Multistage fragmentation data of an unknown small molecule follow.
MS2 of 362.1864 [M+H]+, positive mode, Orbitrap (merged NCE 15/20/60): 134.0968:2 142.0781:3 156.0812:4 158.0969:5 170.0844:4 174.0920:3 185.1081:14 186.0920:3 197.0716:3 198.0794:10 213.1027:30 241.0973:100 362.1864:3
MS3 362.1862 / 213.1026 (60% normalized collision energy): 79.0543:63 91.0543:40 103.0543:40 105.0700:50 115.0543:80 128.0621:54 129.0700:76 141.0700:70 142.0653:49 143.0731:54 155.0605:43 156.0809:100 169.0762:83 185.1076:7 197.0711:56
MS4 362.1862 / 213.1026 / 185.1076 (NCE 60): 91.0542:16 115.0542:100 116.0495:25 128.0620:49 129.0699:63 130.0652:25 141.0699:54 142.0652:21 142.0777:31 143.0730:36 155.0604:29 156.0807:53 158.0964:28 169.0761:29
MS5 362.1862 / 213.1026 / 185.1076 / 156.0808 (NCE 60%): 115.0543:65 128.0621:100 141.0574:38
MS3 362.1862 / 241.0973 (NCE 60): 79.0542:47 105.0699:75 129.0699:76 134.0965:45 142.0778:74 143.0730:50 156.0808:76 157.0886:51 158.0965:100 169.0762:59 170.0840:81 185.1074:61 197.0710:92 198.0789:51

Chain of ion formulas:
C22H24N3O2+, minus C9H11NO gives C13H13N2O+, minus CO gives C12H13N2+, minus CH3N gives C11H10N+
C22H24N3O2+, minus C8H11N gives C14H13N2O2+
Formula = C22H23N3O2
Smiles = Cc1ccc(-c2ccc(=O)n(CC(=O)N(CC)c3ccccc3)n2)cc1C
